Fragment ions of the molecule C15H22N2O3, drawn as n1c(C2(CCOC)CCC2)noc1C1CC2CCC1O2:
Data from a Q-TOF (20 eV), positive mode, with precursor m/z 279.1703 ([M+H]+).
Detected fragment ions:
mass | rel. int.
247.145 | 1.00
279.171 | 0.62
155.118 | 0.40
123.092 | 0.31
138.092 | 0.14
125.060 | 0.08
79.055 | 0.06
97.065 | 0.05
181.098 | 0.05
81.071 | 0.04
193.134 | 0.03
81.034 | 0.03
251.139 | 0.03
219.114 | 0.03
Ion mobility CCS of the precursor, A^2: 161.1
